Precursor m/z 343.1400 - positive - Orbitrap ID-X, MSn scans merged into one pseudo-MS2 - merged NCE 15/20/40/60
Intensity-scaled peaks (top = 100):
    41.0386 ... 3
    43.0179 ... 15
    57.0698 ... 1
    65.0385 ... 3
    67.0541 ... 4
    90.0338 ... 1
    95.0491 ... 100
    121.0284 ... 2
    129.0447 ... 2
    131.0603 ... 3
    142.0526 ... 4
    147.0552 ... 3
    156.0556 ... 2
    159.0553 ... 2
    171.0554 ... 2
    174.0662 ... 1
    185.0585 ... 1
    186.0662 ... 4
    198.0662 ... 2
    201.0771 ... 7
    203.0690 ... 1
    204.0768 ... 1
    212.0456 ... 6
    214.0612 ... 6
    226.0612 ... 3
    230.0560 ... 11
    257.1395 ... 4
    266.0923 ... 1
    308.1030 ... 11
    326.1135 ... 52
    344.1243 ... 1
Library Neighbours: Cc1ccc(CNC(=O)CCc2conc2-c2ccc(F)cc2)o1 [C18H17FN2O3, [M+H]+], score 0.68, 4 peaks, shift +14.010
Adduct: [M+NH4]+
Formula: C17H15N3O4
Fragments: 326.1135 C17H16N3O4+, 95.0491 C6H7O+, 43.0179 C2H3O+
Groups: carboxylic acid, amide, benzene ring, furan, pyrazole
Smiles: Cc1ccc(CC(=O)Nc2cccc(-n3ccc(C(=O)O)n3)c2)o1
